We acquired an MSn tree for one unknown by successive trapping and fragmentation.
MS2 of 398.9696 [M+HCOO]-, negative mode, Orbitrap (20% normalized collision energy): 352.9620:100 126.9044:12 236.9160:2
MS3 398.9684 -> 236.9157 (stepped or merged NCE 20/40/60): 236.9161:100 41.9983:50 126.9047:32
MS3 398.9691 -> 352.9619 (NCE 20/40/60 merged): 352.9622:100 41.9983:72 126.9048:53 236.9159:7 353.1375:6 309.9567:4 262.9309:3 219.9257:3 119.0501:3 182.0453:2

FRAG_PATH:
C10H12IN2O7- -(C6H10O5)-> C4H2IN2O2-
C10H12IN2O7- -(CH2O2)-> C9H10IN2O5-
formula	C9H11IN2O5
name	idoxuridine
smiles	C1(n2cc(I)c(=O)[nH]c2=O)CC(O)C(CO)O1
